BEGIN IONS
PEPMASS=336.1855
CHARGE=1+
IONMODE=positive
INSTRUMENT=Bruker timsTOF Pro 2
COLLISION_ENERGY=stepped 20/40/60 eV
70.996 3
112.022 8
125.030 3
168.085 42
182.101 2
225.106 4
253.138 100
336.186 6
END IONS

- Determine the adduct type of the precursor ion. [M+H]+
- Empirical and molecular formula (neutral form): C16H25N5OS
- Structure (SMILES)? CC(C)CCc1nc(CN2CCOCC2c2ncnn2C)cs1
- Name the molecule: 3-(1-methyl-1H-1,2,4-triazol-5-yl)-4-{[2-(3-methylbutyl)-1,3-thiazol-4-yl]methyl}morpholine
